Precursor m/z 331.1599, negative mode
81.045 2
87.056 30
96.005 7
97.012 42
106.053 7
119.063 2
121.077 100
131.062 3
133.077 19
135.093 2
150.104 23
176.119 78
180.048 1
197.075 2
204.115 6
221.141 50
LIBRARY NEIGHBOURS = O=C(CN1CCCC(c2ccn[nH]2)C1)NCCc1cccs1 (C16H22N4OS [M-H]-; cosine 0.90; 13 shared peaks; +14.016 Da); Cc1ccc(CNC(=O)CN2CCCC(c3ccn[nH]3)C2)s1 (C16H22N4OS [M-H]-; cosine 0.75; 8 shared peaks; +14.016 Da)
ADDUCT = [M-H]-
FORMULA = C17H24N4OS
FRAGMENTS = 221.141 C11H17N4O-, 176.119 C10H14N3-, 150.104 C8H12N3-, 133.077 C8H9N2-, 121.077 C7H9N2-, 97.012 C5H5S-, 96.005 C5H4S-, 87.056 C3H7N2O-
SMILES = CC(C(=O)NCCc1cccs1)N1CCCC(c2ccn[nH]2)C1
INSTRUMENT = Bruker timsTOF Pro 2
COLLISION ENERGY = 40 eV
CCS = 187.4
